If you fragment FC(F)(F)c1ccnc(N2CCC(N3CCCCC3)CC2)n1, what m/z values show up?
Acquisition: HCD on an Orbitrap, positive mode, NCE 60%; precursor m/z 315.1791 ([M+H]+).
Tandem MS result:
# Large [above 30% of base peak]
176.0430 [C6H5F3N3+], 202.0587 [C8H7F3N3+], 230.0900 [C10H11F3N3+]
# Medium [5-30%]
55.0542 [C4H7+], 67.0541 [C5H7+], 164.0430 [C5H5F3N3+]
# Small [below 5%]
86.0963 [C5H12N+], 98.0963 [C6H12N+], 165.0271, 174.0475, 188.0429 [C7H5F3N3+], 192.0378, 228.0747 [C10H9F3N3+]
